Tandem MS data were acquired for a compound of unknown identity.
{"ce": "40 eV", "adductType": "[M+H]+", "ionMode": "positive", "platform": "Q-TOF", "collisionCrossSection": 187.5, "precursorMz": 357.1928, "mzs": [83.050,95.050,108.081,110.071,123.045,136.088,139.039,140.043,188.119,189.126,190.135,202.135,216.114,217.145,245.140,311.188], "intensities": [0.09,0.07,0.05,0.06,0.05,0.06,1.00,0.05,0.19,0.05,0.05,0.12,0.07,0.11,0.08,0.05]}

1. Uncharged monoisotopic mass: 356.1848
2. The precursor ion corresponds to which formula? C19H25N4O3+
3. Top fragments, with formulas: 202.135 C12H16N3+, 188.119 C11H14N3+, 139.039 C7H7O3+
4. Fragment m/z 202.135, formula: C12H16N3+
5. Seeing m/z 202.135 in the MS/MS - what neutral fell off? C7H9NO3
6. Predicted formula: C19H24N4O3
7. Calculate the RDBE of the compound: 10
8. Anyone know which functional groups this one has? amide, alcohol, pyrrolidine, furan
9. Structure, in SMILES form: Cc1cc(CO)oc1C(=O)N1CC(c2nc(C3CC3)n[nH]2)C(C2CC2)C1
